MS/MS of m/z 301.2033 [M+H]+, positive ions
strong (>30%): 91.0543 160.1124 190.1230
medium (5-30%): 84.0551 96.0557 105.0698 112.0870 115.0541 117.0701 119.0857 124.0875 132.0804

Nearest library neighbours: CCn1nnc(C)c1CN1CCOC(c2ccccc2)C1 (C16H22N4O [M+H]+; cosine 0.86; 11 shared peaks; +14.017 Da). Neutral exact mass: 300.1950. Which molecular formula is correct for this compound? C17H24N4O. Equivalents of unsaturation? 8. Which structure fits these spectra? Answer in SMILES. c1cccc(C2(C)CN(Cc3c(C)nnn3CC)CCO2)c1. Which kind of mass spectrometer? Bruker timsTOF Pro 2. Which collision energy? 40 eV. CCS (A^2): 170.8.
